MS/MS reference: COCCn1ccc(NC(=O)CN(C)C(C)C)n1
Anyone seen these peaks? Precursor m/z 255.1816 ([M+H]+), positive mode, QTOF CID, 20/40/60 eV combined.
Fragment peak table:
86.0972 <100> (C5H12N+) | 110.0719 <10> (C5H8N3+) | 142.0980 <28> (C6H12N3O+) | 154.0985 <3> (C7H12N3O+) | 182.0931 <8> (C8H12N3O2+) | 213.1352 <4> (C9H17N4O2+) | 255.1822 <36> (C12H23N4O2+)
